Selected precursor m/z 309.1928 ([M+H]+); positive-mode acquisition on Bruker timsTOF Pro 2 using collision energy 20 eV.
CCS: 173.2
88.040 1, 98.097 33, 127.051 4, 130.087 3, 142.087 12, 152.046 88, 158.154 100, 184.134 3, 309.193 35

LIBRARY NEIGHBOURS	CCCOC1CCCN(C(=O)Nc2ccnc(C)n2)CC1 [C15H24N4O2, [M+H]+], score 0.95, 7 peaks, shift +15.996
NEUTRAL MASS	308.1848
CANDIDATE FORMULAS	C12H25FN4O4 (-1.5 ppm), C15H24N4O3 (+2.2 ppm), C13H29N2O4P (-3.1 ppm); 14 CHNOPSFCl formulas within 10 ppm
FORMULA	C15H24N4O3
SMILES	CCCOC1CCCN(C(=O)Nc2ccnc(OC)n2)CC1
